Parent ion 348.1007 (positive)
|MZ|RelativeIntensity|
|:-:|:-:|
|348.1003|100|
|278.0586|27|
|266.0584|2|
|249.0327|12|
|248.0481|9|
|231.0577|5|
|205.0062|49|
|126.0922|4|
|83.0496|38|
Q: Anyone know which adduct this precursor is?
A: [M+H]+
Q: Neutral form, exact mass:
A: 347.0924
Q: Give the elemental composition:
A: C18H18ClNO4
Q: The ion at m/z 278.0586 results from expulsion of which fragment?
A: C4H6O
Q: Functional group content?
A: amide, benzene ring, morpholine, furan, aryl chloride
Q: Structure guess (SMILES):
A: N1(C(=O)c2ccc(-c3ccccc3Cl)o2)CCOC2(CCOC2)C1
Q: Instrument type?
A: Bruker timsTOF Pro 2
Q: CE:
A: 20 eV
Q: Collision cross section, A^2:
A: 178.8
